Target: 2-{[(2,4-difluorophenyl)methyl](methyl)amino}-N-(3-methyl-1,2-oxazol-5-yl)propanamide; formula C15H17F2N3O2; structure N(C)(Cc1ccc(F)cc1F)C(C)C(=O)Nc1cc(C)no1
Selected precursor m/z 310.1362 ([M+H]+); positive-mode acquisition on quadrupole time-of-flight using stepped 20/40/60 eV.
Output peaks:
strong (>30%): 127.0357 [C7H5F2+] 184.0938 [C10H12F2N+]
medium (5-30%): 225.0839 [C11H11F2N2O+]
weak (<5%): 101.0198 107.0289 [C7H4F+] 310.1367 [C15H18F2N3O2+]
CCS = 168.5
